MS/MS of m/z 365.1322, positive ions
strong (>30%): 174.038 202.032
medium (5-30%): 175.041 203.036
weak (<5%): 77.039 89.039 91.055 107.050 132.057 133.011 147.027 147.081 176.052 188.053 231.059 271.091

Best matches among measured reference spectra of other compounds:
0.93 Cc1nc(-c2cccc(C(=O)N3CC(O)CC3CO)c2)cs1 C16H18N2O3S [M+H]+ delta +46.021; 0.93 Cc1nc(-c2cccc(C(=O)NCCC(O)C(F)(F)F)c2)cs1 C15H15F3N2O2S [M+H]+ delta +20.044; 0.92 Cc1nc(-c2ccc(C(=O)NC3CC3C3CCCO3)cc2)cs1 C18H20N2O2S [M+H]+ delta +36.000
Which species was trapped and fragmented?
[M+H]+
Possible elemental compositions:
C16H23F2O5P (-0.5 ppm), C21H20N2O2S (+1.0 ppm), C12H24Cl2F2N4O2 (+1.3 ppm), C16H18F2N6S (-8.9 ppm), C16H18ClFN6O (+9.5 ppm); 115 CHNOPSFCl formulas within 10 ppm
What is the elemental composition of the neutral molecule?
C21H20N2O2S
Q: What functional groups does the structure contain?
amide; benzene ring; thiazole
Canonical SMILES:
Cc1nc(-c2cccc(C(=O)N3CC(COc4ccccc4)C3)c2)cs1
Which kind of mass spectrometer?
Bruker timsTOF Pro 2
Energy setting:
40 eV
CCS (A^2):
189.8
